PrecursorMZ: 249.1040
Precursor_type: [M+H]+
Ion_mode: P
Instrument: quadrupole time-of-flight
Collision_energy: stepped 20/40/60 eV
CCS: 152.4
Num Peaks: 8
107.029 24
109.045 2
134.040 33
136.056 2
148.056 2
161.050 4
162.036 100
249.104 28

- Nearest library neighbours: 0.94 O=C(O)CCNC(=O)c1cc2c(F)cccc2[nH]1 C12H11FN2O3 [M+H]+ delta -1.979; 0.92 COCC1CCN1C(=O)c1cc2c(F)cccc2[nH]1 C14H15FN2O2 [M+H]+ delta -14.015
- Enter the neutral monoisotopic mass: 248.0961
- What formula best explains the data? C13H13FN2O2
- Which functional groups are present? amide, benzene ring, indole, aryl fluoride
- Give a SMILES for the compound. O=C(NC1CCOC1)c1c[nH]c2cc(F)ccc12
- What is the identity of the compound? 6-fluoro-N-(oxolan-3-yl)-1H-indole-3-carboxamide
